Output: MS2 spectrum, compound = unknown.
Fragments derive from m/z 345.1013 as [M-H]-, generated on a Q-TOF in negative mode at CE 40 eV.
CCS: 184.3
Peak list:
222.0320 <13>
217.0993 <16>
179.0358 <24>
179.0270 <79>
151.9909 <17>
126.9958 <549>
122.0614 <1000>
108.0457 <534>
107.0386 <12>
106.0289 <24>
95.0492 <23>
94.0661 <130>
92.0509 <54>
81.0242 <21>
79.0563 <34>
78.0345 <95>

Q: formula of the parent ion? C18H18ClN2O3-
Which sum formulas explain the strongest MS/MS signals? 179.0270 C10H8ClO-; 126.9958 C6H4ClO-; 122.0614 C7H8NO-; 108.0457 C6H6NO-; 94.0661 C6H8N-; 92.0509 C6H6N-; 79.0563 C6H7-; 78.0345 C5H4N-
What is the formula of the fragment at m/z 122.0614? C7H8NO-
Q: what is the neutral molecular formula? C18H19ClN2O3
double_bond_equivalents: 10
Which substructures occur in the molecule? amide, benzene ring, pyridine, aryl chloride
Which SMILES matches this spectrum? Cc1cccn(CC(=O)NC2CCCOc3c(Cl)cccc32)c1=O
